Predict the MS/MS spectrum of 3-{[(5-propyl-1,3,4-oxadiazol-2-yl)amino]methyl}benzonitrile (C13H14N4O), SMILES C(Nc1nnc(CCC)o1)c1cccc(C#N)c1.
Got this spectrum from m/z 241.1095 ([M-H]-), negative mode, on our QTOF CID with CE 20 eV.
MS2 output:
<peaks>
125.060 : 100
156.056 : 18
155.048 : 6
144.101 : 2
</peaks>
